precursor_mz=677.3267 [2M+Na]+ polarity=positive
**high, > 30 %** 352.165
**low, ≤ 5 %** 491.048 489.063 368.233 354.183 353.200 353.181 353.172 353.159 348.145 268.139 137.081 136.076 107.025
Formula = C17H21N5O2
Name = 1-{2-[5-methyl-1-(4-methylphenyl)-1H-1,2,3-triazol-4-yl]acetyl}pyrrolidine-3-carboxamide
Smiles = Cc1ccc(-n2nnc(CC(=O)N3CCC(C(N)=O)C3)c2C)cc1
Instrument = Bruker timsTOF Pro 2
Collision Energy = stepped 20/40/60 eV
Ccs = 266.2
